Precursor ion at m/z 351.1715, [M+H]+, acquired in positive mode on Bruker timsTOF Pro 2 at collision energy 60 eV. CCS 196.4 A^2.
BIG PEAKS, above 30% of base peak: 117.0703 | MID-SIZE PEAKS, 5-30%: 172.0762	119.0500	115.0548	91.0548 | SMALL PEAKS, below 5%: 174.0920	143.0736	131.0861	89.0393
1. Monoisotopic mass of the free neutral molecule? 350.1630
2. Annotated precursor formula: C21H23N2O3+
3. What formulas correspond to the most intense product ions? 172.0762 C11H10NO+, 119.0500 C8H7O+, 91.0548 C7H7+
4. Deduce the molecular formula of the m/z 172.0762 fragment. C11H10NO+
5. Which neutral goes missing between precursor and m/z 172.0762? C10H13NO2
6. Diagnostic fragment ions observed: 91.0548 = benzyl/tropylium
7. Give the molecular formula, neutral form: C21H22N2O3
8. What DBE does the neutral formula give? 12
9. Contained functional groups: amide, methoxy, benzene ring
10. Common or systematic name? N-[4-(methoxymethyl)phenyl]-3-[5-(4-methylphenyl)-1,3-oxazol-2-yl]propanamide
11. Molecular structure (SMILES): COCc1ccc(NC(=O)CCc2ncc(-c3ccc(C)cc3)o2)cc1
